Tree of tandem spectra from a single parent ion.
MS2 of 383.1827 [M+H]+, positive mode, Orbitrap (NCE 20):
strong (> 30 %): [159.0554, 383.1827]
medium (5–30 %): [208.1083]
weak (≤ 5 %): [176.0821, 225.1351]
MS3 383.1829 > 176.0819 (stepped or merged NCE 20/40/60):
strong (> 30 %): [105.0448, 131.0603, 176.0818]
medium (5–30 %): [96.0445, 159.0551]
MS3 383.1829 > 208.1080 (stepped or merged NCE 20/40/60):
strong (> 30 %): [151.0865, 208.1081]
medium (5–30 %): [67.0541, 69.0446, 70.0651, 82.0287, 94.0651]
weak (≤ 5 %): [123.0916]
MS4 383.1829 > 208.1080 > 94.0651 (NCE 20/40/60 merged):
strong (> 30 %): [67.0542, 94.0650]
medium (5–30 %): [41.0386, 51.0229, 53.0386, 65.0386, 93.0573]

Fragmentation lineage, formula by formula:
C19H23N6O3+ -(C10H13N3O2)-> C9H10N3O+
C19H23N6O3+ -(C9H9N3O)-> C10H14N3O2+ -(C4H6N2O2)-> C6H8N+
Deduce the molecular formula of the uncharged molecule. C19H22N6O3
SMILES: Cn1c(N2CCC(NC(=O)Cc3cn4ccccc4n3)C2)cc(=O)n(C)c1=O
